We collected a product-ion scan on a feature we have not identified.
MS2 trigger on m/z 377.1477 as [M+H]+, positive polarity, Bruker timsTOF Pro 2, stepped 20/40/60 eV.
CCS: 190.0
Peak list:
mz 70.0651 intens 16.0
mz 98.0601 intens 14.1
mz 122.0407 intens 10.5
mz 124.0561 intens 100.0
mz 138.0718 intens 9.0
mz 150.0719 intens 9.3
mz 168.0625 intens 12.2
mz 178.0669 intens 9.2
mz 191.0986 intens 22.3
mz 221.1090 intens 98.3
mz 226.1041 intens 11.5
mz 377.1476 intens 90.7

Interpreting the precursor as [M+H]+ gives M = 377.1477 - 1.0073, i.e. 376.1404 Da.
Even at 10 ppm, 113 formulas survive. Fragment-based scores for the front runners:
C13H19F3N8S -0.3 ppm, 100%
C15H17FN8O3 -0.9 ppm, 100%
C20H19F3N2O2 +1.5 ppm, 100%
Candidates C20H19F3N2O2 and C13H19F3N8S explain the spectrum equally; C20H19F3N2O2 is correct (+1.5 ppm, RDBE 11).
Diagnostic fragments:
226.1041 C12H14F2NO+, loss of C8H6FNO
221.1090 C12H14FN2O+, loss of C8H6F2O
168.0625 C9H8F2N+, loss of C11H12FNO2
150.0719 C9H9FN+, loss of C11H11F2NO2
124.0561 C7H7FN+, loss of C13H13F2NO2
98.0601 C5H8NO+, loss of C15H12F3NO
70.0651 C4H8N+, loss of C16H12F3NO2; pyrrolinium (proline/pyrrolidine immonium)
Fragment-to-structure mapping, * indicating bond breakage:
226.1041 *CC(*)N1CCOC(c2ccc(F)c(F)c2)C1
124.0561 *CN(*)c1ccccc1F
Identified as O=C1C(N2CCOC(c3ccc(F)c(F)c3)C2)CCN1c1ccccc1F (molecular formula C20H19F3N2O2).
